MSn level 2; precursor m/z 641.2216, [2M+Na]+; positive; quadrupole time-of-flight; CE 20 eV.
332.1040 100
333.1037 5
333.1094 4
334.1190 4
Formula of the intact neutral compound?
C14H19N3O3S
Major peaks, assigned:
332.1040 C14H19N3NaO3S+
